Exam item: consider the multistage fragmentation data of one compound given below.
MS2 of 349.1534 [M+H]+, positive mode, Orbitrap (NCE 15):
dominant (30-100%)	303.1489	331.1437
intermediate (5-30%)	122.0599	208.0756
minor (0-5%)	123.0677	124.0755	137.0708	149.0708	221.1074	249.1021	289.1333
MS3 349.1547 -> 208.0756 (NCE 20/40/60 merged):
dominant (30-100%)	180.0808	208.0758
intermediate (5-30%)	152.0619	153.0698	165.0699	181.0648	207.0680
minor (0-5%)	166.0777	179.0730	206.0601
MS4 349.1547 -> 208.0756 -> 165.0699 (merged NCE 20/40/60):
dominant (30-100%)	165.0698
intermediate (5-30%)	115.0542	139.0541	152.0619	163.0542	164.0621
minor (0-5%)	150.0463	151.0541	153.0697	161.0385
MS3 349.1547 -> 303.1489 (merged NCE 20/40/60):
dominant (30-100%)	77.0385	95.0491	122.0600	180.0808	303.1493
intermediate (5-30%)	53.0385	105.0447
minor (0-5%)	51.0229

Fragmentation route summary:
C21H21N2O3+ -(C7H11NO2)-> C14H10NO+ -(CHNO)-> C13H9+
C21H21N2O3+ -(CH2O2)-> C20H19N2O+
FORMULA	C21H20N2O3
SMILES	CC(=NNC(=O)C(O)(c1ccccc1)c1ccccc1)c1ccc(C)o1
